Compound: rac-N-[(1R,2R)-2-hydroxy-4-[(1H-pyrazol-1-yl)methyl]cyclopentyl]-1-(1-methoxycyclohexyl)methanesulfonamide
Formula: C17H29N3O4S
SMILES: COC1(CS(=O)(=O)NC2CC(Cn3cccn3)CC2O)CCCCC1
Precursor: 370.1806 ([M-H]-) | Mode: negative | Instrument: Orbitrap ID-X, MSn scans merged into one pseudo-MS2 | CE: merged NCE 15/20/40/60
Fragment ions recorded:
mz,intensity,formula
338.154,999,C16H24N3O3S-
63.962,750,O2S-
370.180,164,C17H28N3O4S-
78.973,76,HNO2S-
67.030,68,C3H3N2-
244.076,67,C9H14N3O3S-
135.056,44,C7H7N2O-
334.123,30,
174.059,28,C7H12NO2S-
61.970,22,NOS-
143.061,21,C9H7N2-
88.994,21,C2H3NOS-
